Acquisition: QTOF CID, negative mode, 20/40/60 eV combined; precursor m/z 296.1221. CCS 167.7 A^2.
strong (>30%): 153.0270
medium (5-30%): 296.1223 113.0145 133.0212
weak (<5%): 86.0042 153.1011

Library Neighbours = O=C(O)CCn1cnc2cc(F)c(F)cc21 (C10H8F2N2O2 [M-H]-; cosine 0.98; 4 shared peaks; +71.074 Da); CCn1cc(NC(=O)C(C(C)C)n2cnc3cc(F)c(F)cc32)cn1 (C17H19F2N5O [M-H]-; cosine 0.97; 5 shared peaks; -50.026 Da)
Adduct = [M-H]-
Formula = C14H17F2N3O2
Fragments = 153.0270 C7H3F2N2-; 133.0212 C7H2FN2-; 113.0145 C7HN2-
Smiles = CCONC(=O)C(C(C)C)n1cnc2cc(F)c(F)cc21
